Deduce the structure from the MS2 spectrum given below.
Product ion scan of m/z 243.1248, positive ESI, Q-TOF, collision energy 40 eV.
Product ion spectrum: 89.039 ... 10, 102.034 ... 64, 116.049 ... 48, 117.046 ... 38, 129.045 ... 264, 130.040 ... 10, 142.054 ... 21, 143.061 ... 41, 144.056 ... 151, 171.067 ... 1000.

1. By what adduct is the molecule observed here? [M+H]+
2. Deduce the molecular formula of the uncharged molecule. C13H14N4O
3. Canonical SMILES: c1(-c2ncnn2CC(C)(C)O)cccc(C#N)c1
